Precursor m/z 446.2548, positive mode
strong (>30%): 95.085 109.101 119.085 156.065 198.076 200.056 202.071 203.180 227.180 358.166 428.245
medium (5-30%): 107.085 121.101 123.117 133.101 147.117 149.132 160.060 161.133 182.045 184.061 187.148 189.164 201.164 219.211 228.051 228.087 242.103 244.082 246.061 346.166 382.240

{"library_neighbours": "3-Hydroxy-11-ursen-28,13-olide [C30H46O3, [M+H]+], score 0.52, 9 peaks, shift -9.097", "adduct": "[M+H]+", "neutral_mass": "445.2464", "candidate_formulas": "C26H39NOS2 (+0.5 ppm), C18H33ClFN9O (-1.2 ppm), C25H35NO6 (+2.4 ppm), C20H37Cl2N7 (-2.8 ppm), C16H40N5O5PS (-2.8 ppm); 46 CHNOPSFCl formulas within 5 ppm", "formula": "C25H35NO6", "smiles": "C1(=O)NC(CC(C)(O)C(=O)O)C(=O)C1=C(O)C1C(C(C)=CC)C=CC2CC(C)CC(C)C21", "main_family": "Chaetomiaceae", "instrument": "Orbitrap ID-X", "collision_energy": "NCE 30"}
